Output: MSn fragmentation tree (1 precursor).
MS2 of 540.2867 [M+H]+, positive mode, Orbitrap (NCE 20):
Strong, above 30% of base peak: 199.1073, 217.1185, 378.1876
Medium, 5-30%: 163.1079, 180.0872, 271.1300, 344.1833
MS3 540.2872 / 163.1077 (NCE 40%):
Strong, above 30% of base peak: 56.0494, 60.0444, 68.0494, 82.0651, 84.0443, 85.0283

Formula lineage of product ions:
C21H42N5O11+, minus C15H27N3O8 gives C6H15N2O3+
Question: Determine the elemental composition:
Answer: C21H41N5O11
Question: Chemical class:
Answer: Carbohydrates and carbohydrate conjugates
Question: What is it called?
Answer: apramycin
Question: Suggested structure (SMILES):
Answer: CNC1C(OC2OC(CO)C(N)C(O)C2O)OC2CC(N)C(OC3C(N)CC(N)C(O)C3O)OC2C1O
Question: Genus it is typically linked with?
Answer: Streptomyces
